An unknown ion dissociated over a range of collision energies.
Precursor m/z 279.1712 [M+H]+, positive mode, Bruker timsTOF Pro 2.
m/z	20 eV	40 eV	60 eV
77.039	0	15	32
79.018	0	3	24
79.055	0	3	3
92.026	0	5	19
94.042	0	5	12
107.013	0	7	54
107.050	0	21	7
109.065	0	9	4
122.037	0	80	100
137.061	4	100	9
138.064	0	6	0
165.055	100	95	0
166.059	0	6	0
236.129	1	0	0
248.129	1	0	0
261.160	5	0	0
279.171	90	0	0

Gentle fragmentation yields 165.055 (C9H9O3+) as the main ion, while stronger fragmentation makes 122.037 (C7H6O2+) the main ion.
{"fragments": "165.055 C9H9O3+; 137.061 C8H9O2+; 122.037 C7H6O2+; 107.050 C7H7O+; 94.042 C6H6O+; 92.026 C6H4O+; 79.018 C5H3O+; 77.039 C6H5+", "formula": "C15H22N2O3", "smiles": "CNCC1CCN(C(=O)c2cc(OC)cc(OC)c2)C1"}
